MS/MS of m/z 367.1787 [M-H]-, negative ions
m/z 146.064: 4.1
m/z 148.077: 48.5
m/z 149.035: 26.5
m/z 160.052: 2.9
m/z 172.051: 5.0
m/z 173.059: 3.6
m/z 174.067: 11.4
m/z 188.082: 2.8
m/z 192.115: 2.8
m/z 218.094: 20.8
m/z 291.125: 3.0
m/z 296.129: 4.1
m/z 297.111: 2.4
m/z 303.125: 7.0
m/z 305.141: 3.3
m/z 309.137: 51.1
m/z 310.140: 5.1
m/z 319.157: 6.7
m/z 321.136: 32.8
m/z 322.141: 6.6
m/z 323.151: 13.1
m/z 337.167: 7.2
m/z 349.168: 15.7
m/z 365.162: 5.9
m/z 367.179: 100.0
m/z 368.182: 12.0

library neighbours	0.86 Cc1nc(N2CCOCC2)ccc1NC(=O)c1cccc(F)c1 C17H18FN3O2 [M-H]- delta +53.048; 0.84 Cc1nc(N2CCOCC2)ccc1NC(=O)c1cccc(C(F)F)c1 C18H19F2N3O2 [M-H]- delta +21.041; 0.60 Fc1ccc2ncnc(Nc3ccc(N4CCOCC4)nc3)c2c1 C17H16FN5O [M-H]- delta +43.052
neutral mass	368.1848
formula	C20H24N4O3
fragments	349.168 C20H21N4O2-; 321.136 C18H17N4O2-; 309.137 C17H17N4O2-; 218.094 C11H12N3O2-; 148.077 C9H10NO-
groups	amide; benzene ring; pyridine; morpholine
smiles	c1(C(=O)Nc2ccc(N3CCOCC3)nc2C)cccc(C(=O)N(C)C)c1
instrument	Bruker timsTOF Pro 2
collision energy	40 eV
ccs	202.9
